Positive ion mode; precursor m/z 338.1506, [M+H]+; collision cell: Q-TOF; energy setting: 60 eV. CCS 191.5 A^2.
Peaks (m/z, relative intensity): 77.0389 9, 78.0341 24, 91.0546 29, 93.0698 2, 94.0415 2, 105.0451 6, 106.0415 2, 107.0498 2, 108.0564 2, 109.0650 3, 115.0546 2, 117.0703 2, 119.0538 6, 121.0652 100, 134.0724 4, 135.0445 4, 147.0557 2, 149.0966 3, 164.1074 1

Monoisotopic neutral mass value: 337.1426. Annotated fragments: 121.0652 C8H9O+, 91.0546 C7H7+, 77.0389 C6H5+. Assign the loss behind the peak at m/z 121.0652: C11H11N3O2. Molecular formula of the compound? C19H19N3O3. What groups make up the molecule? amide; methoxy; benzene ring; pyridine; pyrimidine. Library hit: N-[1-(4-methoxyphenyl)propyl]-4-oxo-4H-pyrido[1,2-a]pyrimidine-3-carboxamide. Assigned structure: CCC(NC(=O)c1cnc2ccccn2c1=O)c1ccc(OC)cc1.
